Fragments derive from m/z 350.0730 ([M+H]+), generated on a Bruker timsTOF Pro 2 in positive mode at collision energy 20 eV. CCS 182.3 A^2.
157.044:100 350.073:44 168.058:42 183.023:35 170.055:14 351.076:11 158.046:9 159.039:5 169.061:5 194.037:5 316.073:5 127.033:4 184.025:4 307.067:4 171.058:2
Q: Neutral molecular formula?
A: C16H16ClN3O2S
Q: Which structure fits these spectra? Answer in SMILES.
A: O=C(Nc1nc2c(s1)COCC2)NC1(c2cccc(Cl)c2)CC1
